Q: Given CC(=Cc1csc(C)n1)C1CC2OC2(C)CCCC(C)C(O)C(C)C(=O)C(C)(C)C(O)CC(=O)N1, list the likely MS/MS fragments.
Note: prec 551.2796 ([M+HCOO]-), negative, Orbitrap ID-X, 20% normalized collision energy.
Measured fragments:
strong (>30%): 405.184
medium (5-30%): 505.272 [C27H41N2O5S-]
weak (<5%): 45.022 219.059 361.157
